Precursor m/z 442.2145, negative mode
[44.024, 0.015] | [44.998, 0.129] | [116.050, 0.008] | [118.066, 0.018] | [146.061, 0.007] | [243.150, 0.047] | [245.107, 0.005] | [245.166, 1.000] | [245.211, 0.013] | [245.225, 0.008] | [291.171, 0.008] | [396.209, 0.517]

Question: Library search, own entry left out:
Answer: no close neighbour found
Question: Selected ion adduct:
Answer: [M+HCOO]-
Question: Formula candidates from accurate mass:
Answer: C23H28FN3O2 (-0.7 ppm), C18H29ClFN7 (+1.5 ppm), C26H27N3O (+2.2 ppm); 28 CHNOPSFCl formulas within 5 ppm
Question: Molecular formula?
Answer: C23H28FN3O2
Question: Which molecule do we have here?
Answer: N1-(3-FLUORO-4-METHYLPHENYL)-4-METHYL-N4-[(4-METHYLPHENYL)METHYL]PIPERIDINE-1,4-DICARBOXAMIDE
Question: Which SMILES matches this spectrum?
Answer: Cc1ccc(CNC(=O)C2(C)CCN(C(=O)Nc3ccc(C)c(F)c3)CC2)cc1
Question: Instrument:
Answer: Orbitrap ID-X
Question: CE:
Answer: merged NCE 15/20/60
